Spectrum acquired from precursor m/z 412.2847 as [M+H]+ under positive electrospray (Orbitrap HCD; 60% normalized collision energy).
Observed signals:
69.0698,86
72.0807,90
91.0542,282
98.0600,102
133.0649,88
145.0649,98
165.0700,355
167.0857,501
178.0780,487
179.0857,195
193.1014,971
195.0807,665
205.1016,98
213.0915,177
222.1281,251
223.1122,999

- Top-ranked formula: C26H37NO3
- Which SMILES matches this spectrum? CC(C)C(=O)Oc1ccc(CO)cc1C(CCN(C(C)C)C(C)C)c1ccccc1
- So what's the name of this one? Fesoterodine
